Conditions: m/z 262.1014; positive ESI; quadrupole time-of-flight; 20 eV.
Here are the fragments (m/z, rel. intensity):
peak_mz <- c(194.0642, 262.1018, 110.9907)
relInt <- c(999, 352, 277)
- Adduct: [M+H]+
- MONOISOTOPIC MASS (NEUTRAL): 261.0936
- Possible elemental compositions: C8H18F2NO4P (-0.1 ppm), C13H15N3OS (+2.1 ppm), C12H20ClNOS (-4.9 ppm), C15H16ClNO (+8.0 ppm), C5H14ClF2N7O (+9.5 ppm); 23 CHNOPSFCl formulas within 10 ppm
- Chemical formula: C13H15N3OS
- Name: 3-(1H-imidazol-1-yl)-1-(thiophene-3-carbonyl)piperidine
- SMILES: c1cncn1C1CCCN(C(=O)c2ccsc2)C1
